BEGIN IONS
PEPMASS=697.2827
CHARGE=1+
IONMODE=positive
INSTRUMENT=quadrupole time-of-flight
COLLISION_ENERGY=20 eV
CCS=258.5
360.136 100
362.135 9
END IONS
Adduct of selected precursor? [2M+Na]+. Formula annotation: C16H23N3O3S.
